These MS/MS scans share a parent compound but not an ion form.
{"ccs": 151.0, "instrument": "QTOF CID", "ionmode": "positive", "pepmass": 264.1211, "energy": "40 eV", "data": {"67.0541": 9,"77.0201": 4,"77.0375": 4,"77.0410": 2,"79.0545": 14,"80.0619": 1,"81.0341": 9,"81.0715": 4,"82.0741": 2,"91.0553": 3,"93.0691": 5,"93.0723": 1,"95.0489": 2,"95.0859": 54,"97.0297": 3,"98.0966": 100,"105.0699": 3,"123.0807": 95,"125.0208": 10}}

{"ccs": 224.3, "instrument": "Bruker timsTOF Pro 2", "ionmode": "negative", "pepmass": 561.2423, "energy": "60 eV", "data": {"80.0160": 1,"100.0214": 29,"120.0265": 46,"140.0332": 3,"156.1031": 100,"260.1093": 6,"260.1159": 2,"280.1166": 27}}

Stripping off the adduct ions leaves 281.1244 from 264.1211 as [M+H-H2O]+; 281.1248 from 561.2423 as [2M-H]-.
Molecular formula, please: C12H18F3NO3. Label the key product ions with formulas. from the [M+H-H2O]+ precursor, 125.0208 C4H4F3O+, 123.0807 C8H11O+, 98.0966 C6H12N+, 95.0859 C7H11+, 79.0545 C6H7+. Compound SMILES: O=C(O)CC1(NC(=O)CCC(F)(F)F)CCCCC1.
